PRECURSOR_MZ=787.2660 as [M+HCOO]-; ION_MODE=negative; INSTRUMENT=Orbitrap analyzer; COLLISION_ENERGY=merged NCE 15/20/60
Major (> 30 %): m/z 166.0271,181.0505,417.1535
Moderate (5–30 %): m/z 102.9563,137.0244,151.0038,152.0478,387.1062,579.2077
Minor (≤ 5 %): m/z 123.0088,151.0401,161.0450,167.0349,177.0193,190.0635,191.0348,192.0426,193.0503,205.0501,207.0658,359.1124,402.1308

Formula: C34H46O18
Groups: alcohol; methoxy; glycoside; benzene ring
Smiles: COc1cc(C2OCC3C(c4cc(OC)c(OC5OC(CO)C(O)C(O)C5O)c(OC)c4)OCC23)cc(OC)c1OC1OC(CO)C(O)C(O)C1O
Name: Liriodendrin
Reported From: Eleutherococcus senticosus, Viscum album, Kalopanax septemlobus, Sargentodoxa cuneata and others
